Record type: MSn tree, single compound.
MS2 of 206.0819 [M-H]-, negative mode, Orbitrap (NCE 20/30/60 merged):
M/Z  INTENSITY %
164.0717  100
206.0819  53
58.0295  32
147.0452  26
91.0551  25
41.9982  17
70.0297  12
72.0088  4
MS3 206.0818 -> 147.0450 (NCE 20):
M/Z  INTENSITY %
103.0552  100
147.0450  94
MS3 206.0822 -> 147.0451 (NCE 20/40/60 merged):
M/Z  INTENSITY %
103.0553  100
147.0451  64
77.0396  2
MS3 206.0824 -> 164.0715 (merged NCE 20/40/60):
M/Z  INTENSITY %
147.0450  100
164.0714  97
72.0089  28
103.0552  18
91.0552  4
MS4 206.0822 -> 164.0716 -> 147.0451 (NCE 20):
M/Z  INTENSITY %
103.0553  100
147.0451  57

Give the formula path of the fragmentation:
C11H12NO3- -(C2H5NO)-> C9H7O2-
C11H12NO3- -(C2H5NO)-> C9H7O2-
C11H12NO3- -(C2H2O)-> C9H10NO2- -(H3N)-> C9H7O2-
- Identify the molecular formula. C11H13NO3
- Name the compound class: Amino acids, peptides, and analogues
- Predicted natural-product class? Amino acids and Peptides > Small peptides
- Top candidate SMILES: CC(=O)NC(Cc1ccccc1)C(=O)O
- Assigned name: N-Acetyl-DL-phenylalanine
